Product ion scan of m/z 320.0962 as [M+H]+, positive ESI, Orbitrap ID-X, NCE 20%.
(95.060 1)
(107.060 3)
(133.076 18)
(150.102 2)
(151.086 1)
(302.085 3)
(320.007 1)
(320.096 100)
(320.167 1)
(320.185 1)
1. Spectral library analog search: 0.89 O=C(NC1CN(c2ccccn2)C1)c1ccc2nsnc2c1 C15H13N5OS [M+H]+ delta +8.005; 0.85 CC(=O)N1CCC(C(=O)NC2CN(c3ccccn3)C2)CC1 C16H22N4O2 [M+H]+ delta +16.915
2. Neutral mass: 319.0888
3. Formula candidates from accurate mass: C8H17Cl2F2N7 (-0.4 ppm), C16H15ClFN3O (+0.5 ppm), C17H13N5S (-0.8 ppm), C14H11F2N5O2 (+2.6 ppm), C14H20ClFNO2P (-4.7 ppm); 27 CHNOPSFCl formulas within 5 ppm
4. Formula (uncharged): C16H15ClFN3O
5. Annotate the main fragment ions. 133.076 C8H9N2+, 107.060 C6H7N2+
6. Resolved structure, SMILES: O=C(Cc1c(F)cccc1Cl)NC1CN(c2ccccn2)C1
